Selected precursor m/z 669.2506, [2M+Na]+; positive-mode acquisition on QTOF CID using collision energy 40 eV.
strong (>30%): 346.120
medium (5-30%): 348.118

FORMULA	C15H21N3O3S
